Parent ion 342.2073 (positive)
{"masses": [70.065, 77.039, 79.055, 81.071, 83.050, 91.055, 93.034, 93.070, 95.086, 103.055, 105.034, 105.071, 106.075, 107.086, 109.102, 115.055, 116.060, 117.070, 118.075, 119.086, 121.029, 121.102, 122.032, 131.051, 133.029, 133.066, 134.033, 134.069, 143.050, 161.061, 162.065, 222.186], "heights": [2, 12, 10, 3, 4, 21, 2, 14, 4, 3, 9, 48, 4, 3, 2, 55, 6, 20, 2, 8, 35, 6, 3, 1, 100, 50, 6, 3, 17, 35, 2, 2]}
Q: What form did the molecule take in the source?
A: [M+H]+
Q: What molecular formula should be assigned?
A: C21H27NO3
Q: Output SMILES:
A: O=C(c1ccccc1OC1CC1)N1CC2(CCC2)C1C1CCOCC1
Q: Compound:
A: 2-(2-cyclopropoxybenzoyl)-1-(oxan-4-yl)-2-azaspiro[3.3]heptane
Q: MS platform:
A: Bruker timsTOF Pro 2
Q: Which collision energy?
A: 40 eV
Q: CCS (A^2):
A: 186.4
